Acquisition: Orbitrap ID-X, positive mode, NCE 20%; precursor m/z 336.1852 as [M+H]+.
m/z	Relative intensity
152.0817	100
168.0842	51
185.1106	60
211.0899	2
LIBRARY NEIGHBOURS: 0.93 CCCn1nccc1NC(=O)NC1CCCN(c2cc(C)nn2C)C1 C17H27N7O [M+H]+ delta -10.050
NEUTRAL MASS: 335.1780
FORMULA: C16H25N5OS
GROUPS: urea, pyrazole, thiazole
SMILES: C(C)(NC(=O)Nc1cc(CC)nn1C)c1nc(C(C)(C)C)cs1
